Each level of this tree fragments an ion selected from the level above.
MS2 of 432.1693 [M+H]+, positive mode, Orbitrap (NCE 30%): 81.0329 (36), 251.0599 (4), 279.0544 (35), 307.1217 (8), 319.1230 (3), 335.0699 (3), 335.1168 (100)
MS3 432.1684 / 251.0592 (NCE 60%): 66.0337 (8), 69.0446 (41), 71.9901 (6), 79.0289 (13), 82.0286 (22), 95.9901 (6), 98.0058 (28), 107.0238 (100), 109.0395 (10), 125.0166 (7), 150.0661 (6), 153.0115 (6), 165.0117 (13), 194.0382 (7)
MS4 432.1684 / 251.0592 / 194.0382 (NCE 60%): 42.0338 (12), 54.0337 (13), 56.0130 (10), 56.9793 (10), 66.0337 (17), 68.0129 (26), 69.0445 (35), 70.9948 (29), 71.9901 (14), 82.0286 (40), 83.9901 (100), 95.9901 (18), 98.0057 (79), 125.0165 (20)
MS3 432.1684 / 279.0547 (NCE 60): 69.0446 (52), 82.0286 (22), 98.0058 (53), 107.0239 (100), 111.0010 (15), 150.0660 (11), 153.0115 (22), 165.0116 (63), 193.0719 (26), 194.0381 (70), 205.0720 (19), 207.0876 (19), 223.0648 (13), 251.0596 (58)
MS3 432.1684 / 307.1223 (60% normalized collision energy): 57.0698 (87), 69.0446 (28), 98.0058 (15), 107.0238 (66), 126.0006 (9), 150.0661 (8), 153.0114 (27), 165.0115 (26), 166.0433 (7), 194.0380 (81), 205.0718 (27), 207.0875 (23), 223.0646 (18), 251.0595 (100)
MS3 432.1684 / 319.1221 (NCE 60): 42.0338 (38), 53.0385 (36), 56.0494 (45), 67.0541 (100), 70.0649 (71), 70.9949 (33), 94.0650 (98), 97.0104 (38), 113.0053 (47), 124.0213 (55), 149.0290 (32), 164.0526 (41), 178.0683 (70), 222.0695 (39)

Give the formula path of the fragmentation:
C20H26N5O4S+, minus C10H15NO2 gives C10H11N4O2S+
C20H26N5O4S+, minus C9H15NO gives C11H11N4O3S+
C20H26N5O4S+, minus C6H7NO2 gives C14H19N4O2S+
C20H26N5O4S+, minus C5H7NO2 gives C15H19N4O2S+
- Which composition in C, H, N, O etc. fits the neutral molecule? C20H25N5O4S
- Which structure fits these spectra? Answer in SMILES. Cn1c(=O)c2c(SCC(=O)NCc3ccco3)nc(CC(C)(C)C)nc2n(C)c1=O
